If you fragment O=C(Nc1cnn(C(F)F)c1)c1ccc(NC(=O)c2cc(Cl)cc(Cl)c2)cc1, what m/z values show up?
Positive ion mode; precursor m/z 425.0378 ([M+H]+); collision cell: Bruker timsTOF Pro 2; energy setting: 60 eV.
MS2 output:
93.034:71 108.985:27 121.030:233 144.961:343 171.972:27 172.956:999
